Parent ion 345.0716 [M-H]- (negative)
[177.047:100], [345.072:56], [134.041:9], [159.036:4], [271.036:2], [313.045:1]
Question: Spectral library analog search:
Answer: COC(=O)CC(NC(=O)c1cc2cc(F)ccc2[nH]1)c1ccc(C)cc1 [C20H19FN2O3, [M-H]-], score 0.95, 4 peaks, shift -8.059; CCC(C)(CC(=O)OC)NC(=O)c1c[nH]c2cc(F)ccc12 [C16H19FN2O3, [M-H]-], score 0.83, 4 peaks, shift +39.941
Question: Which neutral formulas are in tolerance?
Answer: C17H15FN2O3S (+0.4 ppm), C9H16F6N2O3S (+0.8 ppm), C17H13ClF2N4 (-2.3 ppm); 109 CHNOPSFCl formulas within 10 ppm
Question: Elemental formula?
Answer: C17H15FN2O3S
Question: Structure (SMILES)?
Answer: c1(C(CC(=O)OC)NC(=O)c2c[nH]c3ccc(F)cc23)cccs1
Question: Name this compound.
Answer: methyl 3-[(5-fluoro-1H-indol-3-yl)formamido]-3-(thiophen-2-yl)propanoate
Question: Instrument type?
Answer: Bruker timsTOF Pro 2
Question: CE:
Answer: 20 eV
Question: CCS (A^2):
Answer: 181.2
